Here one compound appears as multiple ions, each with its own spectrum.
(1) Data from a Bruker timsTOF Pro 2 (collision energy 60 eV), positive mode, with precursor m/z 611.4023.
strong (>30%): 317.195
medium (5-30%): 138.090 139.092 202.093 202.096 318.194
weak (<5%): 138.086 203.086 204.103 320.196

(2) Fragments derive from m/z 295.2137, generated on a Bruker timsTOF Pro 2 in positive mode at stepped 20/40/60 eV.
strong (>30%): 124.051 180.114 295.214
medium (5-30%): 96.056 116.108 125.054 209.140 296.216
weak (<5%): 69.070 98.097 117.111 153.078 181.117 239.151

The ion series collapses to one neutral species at 294.2065 from 611.4023 as [2M+Na]+, 294.2064 from 295.2137 as [M+H]+.
Question: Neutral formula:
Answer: C15H26N4O2
Question: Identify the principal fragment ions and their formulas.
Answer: from the [M+H]+ precursor, 209.140 C10H17N4O+; 180.114 C9H14N3O+; 124.051 C5H6N3O+; 116.108 C6H14NO+; 96.056 C4H6N3+
Question: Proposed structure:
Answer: CCC(C)n1nc(NC(=O)N2CC(C(C)(C)O)C2)cc1C
